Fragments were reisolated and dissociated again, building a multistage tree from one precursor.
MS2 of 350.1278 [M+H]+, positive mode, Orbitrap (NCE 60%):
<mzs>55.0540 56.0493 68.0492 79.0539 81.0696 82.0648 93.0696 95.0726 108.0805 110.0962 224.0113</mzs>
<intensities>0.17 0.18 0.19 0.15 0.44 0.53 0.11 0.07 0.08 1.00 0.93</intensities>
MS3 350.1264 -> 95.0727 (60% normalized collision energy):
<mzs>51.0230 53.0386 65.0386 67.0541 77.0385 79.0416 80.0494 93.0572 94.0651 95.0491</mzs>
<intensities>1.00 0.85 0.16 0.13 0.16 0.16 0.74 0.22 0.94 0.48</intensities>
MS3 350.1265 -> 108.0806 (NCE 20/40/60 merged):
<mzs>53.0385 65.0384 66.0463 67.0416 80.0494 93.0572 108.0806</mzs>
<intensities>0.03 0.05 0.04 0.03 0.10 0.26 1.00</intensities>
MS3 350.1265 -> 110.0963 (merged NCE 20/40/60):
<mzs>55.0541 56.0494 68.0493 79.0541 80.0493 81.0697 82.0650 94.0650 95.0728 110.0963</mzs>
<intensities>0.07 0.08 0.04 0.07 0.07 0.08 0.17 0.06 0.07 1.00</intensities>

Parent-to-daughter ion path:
C17H21ClN3O3+ -(C11H12ClN2O3)-> C6H9N+
C17H21ClN3O3+ -(C10H11ClN2O3)-> C7H10N+
C17H21ClN3O3+ -(C10H9ClN2O3)-> C7H12N+
Neutral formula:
C17H20ClN3O3
Structure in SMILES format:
CN1C(=O)COc2c(C(=O)NC3CN4CCC3CC4)cc(Cl)cc21
What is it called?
Azasetron
